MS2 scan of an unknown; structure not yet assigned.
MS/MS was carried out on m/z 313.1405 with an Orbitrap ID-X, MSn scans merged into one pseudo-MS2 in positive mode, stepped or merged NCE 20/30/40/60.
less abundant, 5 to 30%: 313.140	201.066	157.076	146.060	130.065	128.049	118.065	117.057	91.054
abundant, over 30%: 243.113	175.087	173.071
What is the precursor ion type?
[M+H]+
Exact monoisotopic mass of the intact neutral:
312.1335
Ion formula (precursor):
C15H17N6O2+
Neutral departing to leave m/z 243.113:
CH2N4
Formula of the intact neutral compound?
C15H16N6O2
Rings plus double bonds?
11
What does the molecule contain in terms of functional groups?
amide, benzene ring, pyridine
In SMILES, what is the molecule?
c1(=O)cc(C)c2ccc(NC(=O)CCCn3cnnn3)cc2[nH]1
